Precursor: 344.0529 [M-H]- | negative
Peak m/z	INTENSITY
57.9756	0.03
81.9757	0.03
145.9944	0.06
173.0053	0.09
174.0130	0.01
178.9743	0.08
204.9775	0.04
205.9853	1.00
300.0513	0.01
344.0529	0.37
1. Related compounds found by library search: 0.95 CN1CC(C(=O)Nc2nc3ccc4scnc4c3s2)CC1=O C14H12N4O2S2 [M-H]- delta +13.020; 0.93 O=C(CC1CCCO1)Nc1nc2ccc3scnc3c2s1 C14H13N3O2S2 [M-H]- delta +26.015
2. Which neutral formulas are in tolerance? C16H15N3O2S2 (-1.1 ppm), C16H10ClF2N5 (+2.6 ppm), C18H16ClNO2S (+3.3 ppm), C9H12FN9OS2 (+3.3 ppm), C9H12F4N5O3P (-3.5 ppm); 52 CHNOPSFCl formulas within 5 ppm
3. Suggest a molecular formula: C16H15N3O2S2
4. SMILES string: O=C(Nc1nc2ccc3scnc3c2s1)C1OCC2CCCC21
5. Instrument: Orbitrap ID-X, MSn scans merged into one pseudo-MS2
6. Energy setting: NCE 20/40/45/60 merged
